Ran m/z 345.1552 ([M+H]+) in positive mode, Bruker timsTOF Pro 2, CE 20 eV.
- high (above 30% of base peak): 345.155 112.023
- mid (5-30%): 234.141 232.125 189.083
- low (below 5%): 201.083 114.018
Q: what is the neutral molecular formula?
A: C18H21FN4S
Q: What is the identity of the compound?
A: 2-fluoro-6-[3-({methyl[(4-methyl-1,3-thiazol-5-yl)methyl]amino}methyl)pyrrolidin-1-yl]benzonitrile
Q: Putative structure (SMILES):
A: Cc1ncsc1CN(C)CC1CCN(c2cccc(F)c2C#N)C1
